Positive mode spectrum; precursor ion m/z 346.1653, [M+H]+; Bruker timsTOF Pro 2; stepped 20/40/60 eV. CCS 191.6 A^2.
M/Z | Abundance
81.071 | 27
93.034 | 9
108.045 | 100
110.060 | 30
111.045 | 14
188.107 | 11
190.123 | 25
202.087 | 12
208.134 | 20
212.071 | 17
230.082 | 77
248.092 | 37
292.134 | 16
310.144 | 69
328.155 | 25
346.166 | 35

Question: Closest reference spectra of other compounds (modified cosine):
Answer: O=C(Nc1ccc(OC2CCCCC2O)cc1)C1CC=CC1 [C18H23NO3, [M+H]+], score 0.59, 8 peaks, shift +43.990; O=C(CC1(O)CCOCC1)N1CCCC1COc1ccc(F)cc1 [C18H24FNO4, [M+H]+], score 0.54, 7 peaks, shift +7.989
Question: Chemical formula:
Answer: C19H23NO5
Question: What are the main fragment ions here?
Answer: 310.144 C19H20NO3+; 230.082 C13H12NO3+; 108.045 C6H6NO+
Question: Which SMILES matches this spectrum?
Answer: O=C(O)C1(C(=O)Nc2ccc(OC3CCCCC3O)cc2)CC=CC1
